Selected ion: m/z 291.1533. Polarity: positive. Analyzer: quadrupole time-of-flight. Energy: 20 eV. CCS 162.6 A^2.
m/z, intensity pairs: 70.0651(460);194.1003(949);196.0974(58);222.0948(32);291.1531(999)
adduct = [M+H]+
neutral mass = 290.1453
candidate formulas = C11H17F3N6 (-2.3 ppm), C10H21F3N2O4 (+2.3 ppm), C16H22N2OS (+2.5 ppm), C14H24FO3P (+4.5 ppm), C18H23ClO (+7.9 ppm); 23 CHNOPSFCl formulas within 10 ppm
formula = C16H22N2OS
fragments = 222.0948 C12H16NOS+; 194.1003 C11H16NS+; 70.0651 C4H8N+
diagnostic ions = 70.0651 = pyrrolinium (proline/pyrrolidine immonium)
name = 3-[(phenylsulfanyl)methyl]-1-(pyrrolidine-2-carbonyl)pyrrolidine
smiles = O=C(C1CCCN1)N1CCC(CSc2ccccc2)C1
